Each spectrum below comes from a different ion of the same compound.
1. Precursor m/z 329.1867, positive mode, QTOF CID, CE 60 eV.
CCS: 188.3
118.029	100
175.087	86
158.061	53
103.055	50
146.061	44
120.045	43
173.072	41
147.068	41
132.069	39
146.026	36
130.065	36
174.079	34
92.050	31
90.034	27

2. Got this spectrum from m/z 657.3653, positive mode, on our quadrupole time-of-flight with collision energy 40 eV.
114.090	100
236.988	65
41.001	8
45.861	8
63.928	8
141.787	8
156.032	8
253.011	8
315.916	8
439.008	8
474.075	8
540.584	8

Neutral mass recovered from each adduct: 328.1794 from 329.1867 as [M+H]+, 328.1790 from 657.3653 as [2M+H]+.
Formula: C19H24N2O3
Fragments: from the [2M+H]+ precursor, 156.032 C9H4N2O+, 114.090 C6H12NO+, 41.001 C2HO+
Smiles: Cc1cnc(-c2cccc(NC(=O)C3CCCOC3C(C)C)c2)o1
